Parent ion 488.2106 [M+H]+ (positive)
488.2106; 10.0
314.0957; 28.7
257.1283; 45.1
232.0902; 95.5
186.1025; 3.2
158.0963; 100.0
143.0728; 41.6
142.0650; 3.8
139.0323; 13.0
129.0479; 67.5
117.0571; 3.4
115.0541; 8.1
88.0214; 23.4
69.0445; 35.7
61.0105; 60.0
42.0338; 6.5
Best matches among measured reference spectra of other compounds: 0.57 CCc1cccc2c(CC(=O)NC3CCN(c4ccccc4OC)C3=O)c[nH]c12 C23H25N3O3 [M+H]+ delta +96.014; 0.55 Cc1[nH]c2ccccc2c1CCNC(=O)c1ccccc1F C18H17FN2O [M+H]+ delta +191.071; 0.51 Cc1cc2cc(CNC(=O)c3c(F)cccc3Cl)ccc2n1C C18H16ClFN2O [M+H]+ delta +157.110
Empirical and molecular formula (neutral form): C27H29N5O2S
Structure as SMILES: Cc1ccc2[nH]cc(CCNC(=O)CCC(=O)N3CCSc4c3c(C)nn4-c3ccccc3)c2c1
Instrument: Orbitrap ID-X, MSn scans merged into one pseudo-MS2
CE: merged NCE 15/20/40/60
